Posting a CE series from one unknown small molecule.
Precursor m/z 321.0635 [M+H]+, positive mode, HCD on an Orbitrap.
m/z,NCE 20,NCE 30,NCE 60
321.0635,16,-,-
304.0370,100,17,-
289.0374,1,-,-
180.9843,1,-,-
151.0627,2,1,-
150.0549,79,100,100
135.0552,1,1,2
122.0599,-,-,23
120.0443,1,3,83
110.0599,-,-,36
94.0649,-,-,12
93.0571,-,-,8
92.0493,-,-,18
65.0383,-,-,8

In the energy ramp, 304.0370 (C15H11ClNO4+) starts as the base peak and 150.0549 (C8H8NO2+) ends as it.
Q: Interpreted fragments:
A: 304.0370 C15H11ClNO4+; 150.0549 C8H8NO2+; 122.0599 C7H8NO+; 120.0443 C7H6NO+; 110.0599 C6H8NO+; 94.0649 C6H8N+; 92.0493 C6H6N+
Q: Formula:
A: C15H13ClN2O4
Q: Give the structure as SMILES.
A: COC(=O)c1cccnc1COc1ccc(Cl)cc1C(N)=O
